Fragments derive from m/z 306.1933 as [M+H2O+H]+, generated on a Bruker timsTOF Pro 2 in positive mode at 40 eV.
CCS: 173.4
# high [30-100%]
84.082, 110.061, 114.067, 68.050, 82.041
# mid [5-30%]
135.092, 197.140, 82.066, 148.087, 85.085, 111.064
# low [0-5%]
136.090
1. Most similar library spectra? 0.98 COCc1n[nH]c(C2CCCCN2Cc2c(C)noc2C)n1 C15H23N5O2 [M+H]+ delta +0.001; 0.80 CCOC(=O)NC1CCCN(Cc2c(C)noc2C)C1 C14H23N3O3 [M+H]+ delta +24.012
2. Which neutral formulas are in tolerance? C12H22FN5O2 (-1.0 ppm), C15H21N5O (+3.0 ppm), C15H29NS2 (+4.6 ppm), C14H25NO5 (+7.6 ppm), C12H25N5OS (-8.8 ppm); 10 CHNOPSFCl formulas within 10 ppm
3. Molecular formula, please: C15H21N5O
4. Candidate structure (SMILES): CCCC(NC(=O)NCc1ncnn1C)c1ccccc1
